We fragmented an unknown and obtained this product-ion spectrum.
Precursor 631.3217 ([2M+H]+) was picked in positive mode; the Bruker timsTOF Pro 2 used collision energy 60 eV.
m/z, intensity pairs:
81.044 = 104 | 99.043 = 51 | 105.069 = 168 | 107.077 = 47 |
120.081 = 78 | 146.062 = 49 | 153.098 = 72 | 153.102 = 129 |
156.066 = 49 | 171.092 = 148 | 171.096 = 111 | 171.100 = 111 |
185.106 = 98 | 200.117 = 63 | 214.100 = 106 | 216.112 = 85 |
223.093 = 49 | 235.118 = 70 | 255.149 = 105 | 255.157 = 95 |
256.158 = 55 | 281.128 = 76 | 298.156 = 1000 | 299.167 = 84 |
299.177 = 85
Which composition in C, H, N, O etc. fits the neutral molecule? C17H21N3O3. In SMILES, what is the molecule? C1CCOC(c2cn[nH]c2)C1C(=O)NCc1cccc(CO)c1.
